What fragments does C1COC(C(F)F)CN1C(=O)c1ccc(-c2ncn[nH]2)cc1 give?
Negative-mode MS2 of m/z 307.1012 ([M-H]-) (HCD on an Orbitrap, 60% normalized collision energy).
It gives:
[307.1003] 313
[213.0777] 59
[199.0618] 120
[188.0463] 35
[169.0511] 67
[157.0638] 110
[146.0353] 266
[144.0560] 317
[143.0482] 1000
[119.0246] 48
[116.0499] 216
[115.0420] 67
[114.0346] 36
[89.0389] 54
[41.9981] 71
